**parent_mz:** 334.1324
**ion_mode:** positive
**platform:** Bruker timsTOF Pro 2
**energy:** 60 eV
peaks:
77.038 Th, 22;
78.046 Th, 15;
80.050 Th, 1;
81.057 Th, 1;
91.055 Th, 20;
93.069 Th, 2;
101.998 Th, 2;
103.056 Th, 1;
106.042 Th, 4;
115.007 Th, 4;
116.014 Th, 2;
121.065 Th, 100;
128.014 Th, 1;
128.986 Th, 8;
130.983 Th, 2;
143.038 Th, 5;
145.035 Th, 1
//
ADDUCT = [M+H]+
NEUTRAL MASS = 333.1244
PRECURSOR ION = C17H21ClN3O2+
FRAGMENTS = 128.986 C4H2ClN2O+, 121.065 C8H9O+, 91.055 C7H7+, 78.046 C6H6+, 77.038 C6H5+
FORMULA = C17H20ClN3O2
GROUPS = amide, methoxy, benzene ring, pyrazole, aryl chloride
NAME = 4-chloro-N-cyclopropyl-1-ethyl-N-[(4-methoxyphenyl)methyl]-1H-pyrazole-5-carboxamide
SMILES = c1(CN(C(=O)c2c(Cl)cnn2CC)C2CC2)ccc(OC)cc1
